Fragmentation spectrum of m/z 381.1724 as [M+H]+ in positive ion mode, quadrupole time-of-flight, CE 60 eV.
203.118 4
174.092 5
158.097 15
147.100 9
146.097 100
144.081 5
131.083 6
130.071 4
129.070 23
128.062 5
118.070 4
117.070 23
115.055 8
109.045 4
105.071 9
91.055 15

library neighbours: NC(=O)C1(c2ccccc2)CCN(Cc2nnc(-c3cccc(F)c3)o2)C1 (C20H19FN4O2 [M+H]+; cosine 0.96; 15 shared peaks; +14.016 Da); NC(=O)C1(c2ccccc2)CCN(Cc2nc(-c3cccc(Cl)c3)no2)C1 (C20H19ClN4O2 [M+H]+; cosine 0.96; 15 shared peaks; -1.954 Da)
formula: C21H21FN4O2
fragments: 158.097 C11H12N+; 146.097 C10H12N+; 144.081 C10H10N+; 129.070 C10H9+; 117.070 C9H9+; 115.055 C9H7+; 109.045 C7H6F+
diagnostic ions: 109.045 = fluorobenzyl
smiles: NC(=O)C1(c2ccccc2)CCN(Cc2nc(Cc3cccc(F)c3)no2)C1
name: 1-({3-[(3-fluorophenyl)methyl]-1,2,4-oxadiazol-5-yl}methyl)-3-phenylpyrrolidine-3-carboxamide
